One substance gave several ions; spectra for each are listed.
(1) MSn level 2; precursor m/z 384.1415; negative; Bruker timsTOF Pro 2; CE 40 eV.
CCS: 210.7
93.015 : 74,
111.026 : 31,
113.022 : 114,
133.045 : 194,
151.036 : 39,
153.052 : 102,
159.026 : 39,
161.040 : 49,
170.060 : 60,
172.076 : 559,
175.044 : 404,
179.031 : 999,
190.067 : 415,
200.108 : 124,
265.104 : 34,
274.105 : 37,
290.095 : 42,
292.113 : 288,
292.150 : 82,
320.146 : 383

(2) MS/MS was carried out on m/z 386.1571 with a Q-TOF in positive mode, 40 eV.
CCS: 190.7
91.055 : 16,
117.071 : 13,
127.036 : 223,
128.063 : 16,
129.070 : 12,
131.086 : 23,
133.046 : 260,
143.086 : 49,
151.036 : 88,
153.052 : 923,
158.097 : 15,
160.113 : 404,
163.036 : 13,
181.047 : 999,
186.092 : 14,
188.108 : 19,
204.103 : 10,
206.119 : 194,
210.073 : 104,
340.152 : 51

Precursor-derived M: 385.1488 from 384.1415 as [M-H]-; 385.1498 from 386.1571 as [M+H]+.
What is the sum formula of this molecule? C22H21F2NO3. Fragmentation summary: from the [M+H]+ precursor, 210.073 C11H10F2NO+; 181.047 C10H7F2O+; 153.052 C9H7F2+; 151.036 C9H5F2+; 127.036 C7H5F2+. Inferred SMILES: Fc1ccc(F)c(C2CC2C(=O)N2CCC(C(=O)O)(c3ccccc3)CC2)c1. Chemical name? 1-[2-(2,5-difluorophenyl)cyclopropanecarbonyl]-4-phenylpiperidine-4-carboxylic acid.
